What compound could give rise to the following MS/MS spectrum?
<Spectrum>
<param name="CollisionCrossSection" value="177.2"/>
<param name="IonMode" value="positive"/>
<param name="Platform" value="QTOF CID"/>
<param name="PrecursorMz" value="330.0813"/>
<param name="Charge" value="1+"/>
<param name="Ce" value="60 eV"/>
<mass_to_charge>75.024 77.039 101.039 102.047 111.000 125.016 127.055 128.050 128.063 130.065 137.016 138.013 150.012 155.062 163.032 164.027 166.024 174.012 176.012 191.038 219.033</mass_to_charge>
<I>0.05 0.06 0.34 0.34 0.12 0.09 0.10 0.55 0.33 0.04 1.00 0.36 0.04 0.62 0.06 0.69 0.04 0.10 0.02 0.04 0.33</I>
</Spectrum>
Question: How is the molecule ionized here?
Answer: [M+H]+
Question: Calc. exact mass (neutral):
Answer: 329.0731
Question: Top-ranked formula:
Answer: C17H13ClFN3O
Question: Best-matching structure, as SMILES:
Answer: Cc1c(C(=O)Nc2ccccc2F)n[nH]c1-c1ccc(Cl)cc1
